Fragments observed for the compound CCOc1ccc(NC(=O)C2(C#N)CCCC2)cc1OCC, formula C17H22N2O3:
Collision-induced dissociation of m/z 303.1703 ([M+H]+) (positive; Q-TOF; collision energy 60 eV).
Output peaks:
s (over 30%):
124.0398 67.0545 [C5H7+]
m (5 to 30%):
97.0285 94.0653 [C6H8N+] 80.0501 [C5H6N+] 77.0388 [C6H5+] 81.0573 [C5H7N+] 106.0290 [C6H4NO+] 96.0808 [C6H10N+] 177.0660 96.0447 [C5H6NO+] 205.0606
CCS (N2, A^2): 180.7
